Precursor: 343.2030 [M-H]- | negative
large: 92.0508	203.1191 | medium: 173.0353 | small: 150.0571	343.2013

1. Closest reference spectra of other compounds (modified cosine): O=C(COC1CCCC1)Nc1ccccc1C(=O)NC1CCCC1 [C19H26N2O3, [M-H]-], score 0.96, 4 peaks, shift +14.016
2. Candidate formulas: C20H28N2O3 (+0.8 ppm), C15H31F3N2OS (-1.9 ppm), C17H29FN2O4 (-2.5 ppm); 27 CHNOPSFCl formulas within 10 ppm
3. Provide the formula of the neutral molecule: C20H28N2O3
4. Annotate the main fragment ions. 203.1191 C12H15N2O-, 173.0353 C9H5N2O2-, 92.0508 C6H6N-
5. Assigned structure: O=C(COC1CCCCC1)Nc1ccccc1C(=O)NC1CCCC1
6. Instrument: Bruker timsTOF Pro 2
7. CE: 40 eV
8. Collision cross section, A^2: 189.6
